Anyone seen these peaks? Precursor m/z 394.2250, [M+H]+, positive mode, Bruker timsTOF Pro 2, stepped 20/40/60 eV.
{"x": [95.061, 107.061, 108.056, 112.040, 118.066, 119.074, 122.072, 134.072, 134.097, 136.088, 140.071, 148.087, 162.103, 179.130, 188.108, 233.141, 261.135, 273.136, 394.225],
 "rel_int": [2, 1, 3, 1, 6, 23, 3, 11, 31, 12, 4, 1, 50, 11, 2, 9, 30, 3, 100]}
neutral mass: 393.2165
candidate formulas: C17H30F3N5S (+0.8 ppm), C19H36FNO2S2 (+1.5 ppm), C22H27N5O2 (+3.2 ppm); 46 CHNOPSFCl formulas within 10 ppm
formula: C22H27N5O2
smiles: c1(CC)ccccc1N1CC(C(=O)N2CCCN(c3cccnn3)CC2)CC1=O
